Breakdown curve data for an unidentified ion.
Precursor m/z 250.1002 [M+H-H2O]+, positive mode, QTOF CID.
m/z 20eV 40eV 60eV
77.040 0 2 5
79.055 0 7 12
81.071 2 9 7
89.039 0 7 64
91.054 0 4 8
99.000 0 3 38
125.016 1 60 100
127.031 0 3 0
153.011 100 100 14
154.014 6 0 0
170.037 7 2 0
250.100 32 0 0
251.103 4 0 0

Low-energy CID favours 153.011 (C8H6ClO+), whereas high-energy CID favours 125.016 (C7H6Cl+).
{"formula": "C14H18ClNO2", "smiles": "Cc1cccc(C(=O)NCC2(O)CCCC2)c1Cl"}
